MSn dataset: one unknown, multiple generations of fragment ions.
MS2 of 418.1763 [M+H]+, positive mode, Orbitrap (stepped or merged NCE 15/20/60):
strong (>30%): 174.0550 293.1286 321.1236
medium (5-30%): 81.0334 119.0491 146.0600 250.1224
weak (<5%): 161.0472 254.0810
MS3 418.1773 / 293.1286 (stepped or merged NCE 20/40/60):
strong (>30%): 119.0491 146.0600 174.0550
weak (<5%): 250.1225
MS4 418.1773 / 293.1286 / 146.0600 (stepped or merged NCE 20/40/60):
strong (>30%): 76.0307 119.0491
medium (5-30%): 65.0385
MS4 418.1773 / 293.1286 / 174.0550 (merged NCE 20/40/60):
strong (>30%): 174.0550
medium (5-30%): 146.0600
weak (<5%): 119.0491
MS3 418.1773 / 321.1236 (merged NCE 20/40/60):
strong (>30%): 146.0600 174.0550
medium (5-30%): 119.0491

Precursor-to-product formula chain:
C24H24N3O4+, minus C6H7NO2 gives C18H17N2O2+, minus C9H9NO gives C9H8NO+
C24H24N3O4+, minus C6H7NO2 gives C18H17N2O2+, minus C8H9N gives C10H8NO2+
C24H24N3O4+, minus C5H7NO gives C19H17N2O3+
formula	C24H23N3O4
smiles	COc1ccc2cc(C(=O)NC(Cc3ccccc3)C(=O)NCc3ccco3)[nH]c2c1
